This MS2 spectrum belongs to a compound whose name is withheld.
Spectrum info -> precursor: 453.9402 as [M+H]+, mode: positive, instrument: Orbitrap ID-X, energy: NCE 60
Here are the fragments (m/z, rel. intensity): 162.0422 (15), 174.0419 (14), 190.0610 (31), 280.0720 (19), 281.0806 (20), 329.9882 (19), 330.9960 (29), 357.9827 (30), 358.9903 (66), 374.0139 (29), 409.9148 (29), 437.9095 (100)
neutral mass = 452.9324
fragments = 437.9095 C15H10Br2N3O3+, 374.0139 C16H13BrN3O3+, 358.9903 C15H10BrN3O3+, 357.9827 C15H9BrN3O3+, 190.0610 C9H8N3O2+
neutral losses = BrH (hydrogen bromide) to 374.0139
formula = C16H13Br2N3O3
rdbe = 11
groups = phenol; methoxy; aniline nitrogen; benzene ring; pyrimidine; aryl bromide
smiles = COc1cc2ncnc(Nc3cc(Br)c(O)c(Br)c3)c2cc1OC
name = WHI-P97
